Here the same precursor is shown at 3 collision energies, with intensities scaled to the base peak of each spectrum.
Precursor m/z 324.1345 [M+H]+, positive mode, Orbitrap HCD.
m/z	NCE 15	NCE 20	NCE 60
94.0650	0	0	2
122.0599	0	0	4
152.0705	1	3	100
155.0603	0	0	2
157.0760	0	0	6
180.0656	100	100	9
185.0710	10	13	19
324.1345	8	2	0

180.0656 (C9H10NO3+) dominates at low energy and 152.0705 (C8H10NO2+) at high energy.
fragments: 185.0710 C11H9N2O+, 180.0656 C9H10NO3+, 152.0705 C8H10NO2+
formula: C18H17N3O3
smiles: Cc1cc(=O)c(OCC(=O)Nc2cccc3cccnc23)cn1C
